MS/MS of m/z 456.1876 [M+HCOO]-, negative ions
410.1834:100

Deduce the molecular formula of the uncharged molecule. C21H25N5O4
Precursor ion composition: C22H26N5O6-
Fragment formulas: 410.1834 C21H24N5O4-
Deduced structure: COc1ccc2cc(C(=O)NC3CCN(c4cn(C)c(=O)n(C)c4=O)CC3)[nH]c2c1
Instrument: Orbitrap ID-X
CE: NCE 15
